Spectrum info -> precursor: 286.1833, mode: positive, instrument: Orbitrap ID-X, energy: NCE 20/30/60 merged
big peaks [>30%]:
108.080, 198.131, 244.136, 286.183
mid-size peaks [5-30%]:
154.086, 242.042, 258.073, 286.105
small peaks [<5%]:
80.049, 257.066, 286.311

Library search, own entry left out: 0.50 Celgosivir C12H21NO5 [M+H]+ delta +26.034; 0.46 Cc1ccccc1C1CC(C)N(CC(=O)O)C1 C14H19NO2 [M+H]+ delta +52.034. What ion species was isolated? [M+H]+. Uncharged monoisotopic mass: 285.1760. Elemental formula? C14H27NO3Si. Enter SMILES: O(C(=O)C12CCCN1CC(O[Si](C)(C)C)C2)C(C)C.
